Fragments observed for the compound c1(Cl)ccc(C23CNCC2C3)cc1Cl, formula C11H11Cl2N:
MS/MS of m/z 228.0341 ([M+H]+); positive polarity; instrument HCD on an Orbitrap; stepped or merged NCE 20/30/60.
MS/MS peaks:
strong, above 30% of base peak: 141.070 / 158.976 / 176.039 / 186.995 / 228.034. medium, 5-30%: 117.057 / 151.018 / 152.026 / 185.987 / 211.008. weak, below 5%: 56.049 / 115.054 / 125.015 / 149.015 / 171.972 / 175.031 / 184.992.
